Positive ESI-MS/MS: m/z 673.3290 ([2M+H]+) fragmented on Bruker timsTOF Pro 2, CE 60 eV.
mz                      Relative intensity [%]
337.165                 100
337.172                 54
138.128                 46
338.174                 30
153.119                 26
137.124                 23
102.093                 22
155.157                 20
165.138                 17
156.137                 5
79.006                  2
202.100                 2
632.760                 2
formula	C18H25ClN2O2
smiles	Cc1ccc(Cl)cc1OCC(=O)N1CC2(CCNCC2)CC1C
